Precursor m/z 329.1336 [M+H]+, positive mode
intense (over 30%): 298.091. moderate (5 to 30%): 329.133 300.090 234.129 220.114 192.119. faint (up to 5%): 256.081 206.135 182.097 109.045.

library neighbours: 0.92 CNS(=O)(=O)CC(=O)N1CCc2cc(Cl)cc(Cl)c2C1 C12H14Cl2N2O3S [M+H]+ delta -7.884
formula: C15H21FN2O3S
smiles: C1CC(Cc2ccc(F)cc2)CCN1C(=O)CS(=O)(=O)NC
instrument: Bruker timsTOF Pro 2
collision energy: 20 eV
ccs: 178.6
